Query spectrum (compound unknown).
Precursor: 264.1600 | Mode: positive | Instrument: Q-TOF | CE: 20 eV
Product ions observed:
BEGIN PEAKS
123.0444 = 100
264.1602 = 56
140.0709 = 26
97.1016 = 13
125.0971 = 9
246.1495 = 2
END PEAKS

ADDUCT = [M+H]+
FRAGMENTS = 140.0709 C7H10NO2+; 125.0971 C8H13O+; 123.0444 C7H7O2+; 97.1016 C7H13+
FORMULA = C15H21NO3
SMILES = O=C(CC1CCCCC1)NCc1cc(O)cc(O)c1
